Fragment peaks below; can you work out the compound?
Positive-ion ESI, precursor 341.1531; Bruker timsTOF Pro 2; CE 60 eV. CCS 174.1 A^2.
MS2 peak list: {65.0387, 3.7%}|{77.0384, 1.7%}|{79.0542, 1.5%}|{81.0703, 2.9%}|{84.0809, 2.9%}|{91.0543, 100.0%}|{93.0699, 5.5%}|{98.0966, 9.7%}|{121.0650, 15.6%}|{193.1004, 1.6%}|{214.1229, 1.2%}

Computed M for [M+H]+: 341.1531 - 1.0073 = 340.1458
10 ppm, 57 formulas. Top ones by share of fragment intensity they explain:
C14H18F2N6O2 -0.3 ppm, 100%
C16H24N2O4S +0.4 ppm, 100%
C19H21ClN4 +1.0 ppm, 100%
C17H20N6S -3.5 ppm, 100%
C20H16N6 +6.4 ppm, 100%
Tie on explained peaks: C16H24N2O4S vs C20H16N6. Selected C16H24N2O4S at +0.4 ppm, RDBE 6.
Product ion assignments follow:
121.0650 C8H9O+, loss of C8H16N2O3S
98.0966 C6H12N+, loss of C10H13NO4S
93.0699 C7H9+, loss of C9H16N2O4S
91.0543 C7H7+, loss of C9H18N2O4S; benzyl/tropylium
65.0387 C5H5+, loss of C11H20N2O4S
The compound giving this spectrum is N-({1-[2-(2-methoxyphenyl)acetyl]piperidin-2-yl}methyl)methanesulfonamide, C16H24N2O4S, SMILES COc1ccccc1CC(=O)N1CCCCC1CNS(C)(=O)=O.
